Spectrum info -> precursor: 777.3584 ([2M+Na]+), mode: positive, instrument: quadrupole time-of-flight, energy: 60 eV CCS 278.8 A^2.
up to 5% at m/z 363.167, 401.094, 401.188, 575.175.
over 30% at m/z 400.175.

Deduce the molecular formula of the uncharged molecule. C21H23N5O2. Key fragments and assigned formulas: 400.175 C21H23N5NaO2+. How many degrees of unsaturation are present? 13.
